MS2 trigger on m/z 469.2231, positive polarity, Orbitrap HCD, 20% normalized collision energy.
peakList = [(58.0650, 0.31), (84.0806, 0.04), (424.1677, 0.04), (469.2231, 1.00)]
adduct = [M+H]+
neutral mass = 468.2161
candidate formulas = C17H34Cl2F4N6 (0.0 ppm), C16H28F4N10S (+0.6 ppm), C28H28N4O3 (-0.7 ppm), C20H30ClFN8O2 (-1.3 ppm); 95 CHNOPSFCl formulas within 5 ppm
formula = C28H28N4O3
precursor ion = C28H29N4O3+
rdbe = 17
class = Phenylpropanoids and polyketides / Macrolactams
smiles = CN(C)CC1CCn2cc(c3ccccc32)C2=C(C(=O)NC2=O)c2cn(c3ccccc23)CCO1
name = Ruboxistaurin
